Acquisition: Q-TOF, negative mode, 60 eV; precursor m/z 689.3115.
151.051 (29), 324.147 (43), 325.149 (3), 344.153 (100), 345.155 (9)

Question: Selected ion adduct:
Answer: [2M-H]-
Question: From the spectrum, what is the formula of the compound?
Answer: C17H20FN5O2
Question: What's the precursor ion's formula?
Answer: C34H39F2N10O4-
Question: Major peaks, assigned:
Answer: 344.153 C17H19FN5O2-; 151.051 C7H7N2O2-
Question: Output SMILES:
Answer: n1cncc(CN2CC(F)CC2CN(C)C(=O)c2cccnc2O)c1
